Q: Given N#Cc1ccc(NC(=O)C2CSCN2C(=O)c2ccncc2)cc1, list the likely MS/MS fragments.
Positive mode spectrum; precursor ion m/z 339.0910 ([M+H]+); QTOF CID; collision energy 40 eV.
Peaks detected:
261.0781 [25] / 233.0824 [28] / 175.0506 [21] / 163.0329 [19] / 147.0558 [100] / 140.0171 [44] / 121.0762 [23] / 119.0604 [23] / 112.0220 [17] / 107.0369 [48] / 80.0500 [74] / 79.0425 [60]
